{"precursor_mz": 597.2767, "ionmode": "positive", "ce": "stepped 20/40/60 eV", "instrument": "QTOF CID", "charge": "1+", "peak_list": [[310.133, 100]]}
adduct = [2M+Na]+
formula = C16H18FN3O
